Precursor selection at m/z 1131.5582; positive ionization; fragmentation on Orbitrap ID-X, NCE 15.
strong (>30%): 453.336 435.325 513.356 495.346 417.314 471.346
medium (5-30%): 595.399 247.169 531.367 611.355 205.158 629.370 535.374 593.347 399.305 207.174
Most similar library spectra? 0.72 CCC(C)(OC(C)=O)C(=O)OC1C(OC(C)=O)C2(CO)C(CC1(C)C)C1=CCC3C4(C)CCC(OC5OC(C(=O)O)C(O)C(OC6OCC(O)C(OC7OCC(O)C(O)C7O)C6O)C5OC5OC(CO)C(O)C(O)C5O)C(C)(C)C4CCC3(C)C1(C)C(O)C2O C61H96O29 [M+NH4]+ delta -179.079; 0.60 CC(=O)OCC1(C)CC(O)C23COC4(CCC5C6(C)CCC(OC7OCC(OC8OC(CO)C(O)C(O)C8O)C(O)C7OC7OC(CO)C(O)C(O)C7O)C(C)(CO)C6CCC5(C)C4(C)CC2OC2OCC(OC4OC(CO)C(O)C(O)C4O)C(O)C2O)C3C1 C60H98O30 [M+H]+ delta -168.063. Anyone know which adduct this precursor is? [M+H]+. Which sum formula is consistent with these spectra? C55H86O24. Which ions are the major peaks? 595.399 C37H55O6+, 531.367 C32H51O6+, 513.356 C32H49O5+, 495.346 C32H47O4+, 471.346 C30H47O4+. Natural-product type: Terpenoids; Triterpenoids. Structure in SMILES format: C1(OC2C(C(=O)O)OC(OC3CCC4(C)C(CCC5(C)C4CC=C4C6CC(C)(C)C(OC(=O)C(C)=CC)C(O)C6(COC(C)=O)C(O)CC45C)C3(C)CO)C(OC3OC(CO)C(O)C(O)C3O)C2O)OC(CO)C(O)C(O)C1O. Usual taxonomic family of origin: Sapindaceae.
